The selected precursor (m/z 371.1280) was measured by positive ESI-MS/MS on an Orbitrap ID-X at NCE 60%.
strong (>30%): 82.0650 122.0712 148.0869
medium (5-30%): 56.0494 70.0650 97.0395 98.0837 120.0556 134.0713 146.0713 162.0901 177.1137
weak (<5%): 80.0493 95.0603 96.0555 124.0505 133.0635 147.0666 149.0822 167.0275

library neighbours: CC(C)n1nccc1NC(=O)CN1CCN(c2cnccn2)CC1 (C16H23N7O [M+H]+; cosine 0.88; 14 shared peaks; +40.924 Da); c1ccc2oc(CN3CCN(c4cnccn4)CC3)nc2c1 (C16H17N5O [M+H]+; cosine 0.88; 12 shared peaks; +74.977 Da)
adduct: [M+H]+
formula: C17H18N6O2S
rdbe: 12
groups: amide, tertiary amine, piperazine, furan, thiazole
smiles: O=C(CN1CCN(c2cnccn2)CC1)Nc1nc(-c2ccco2)cs1
